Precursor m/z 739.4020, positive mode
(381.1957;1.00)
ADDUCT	[2M+Na]+
FORMULA	C21H27FN2O2
INSTRUMENT	Bruker timsTOF Pro 2
COLLISION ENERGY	40 eV
CCS	269.1
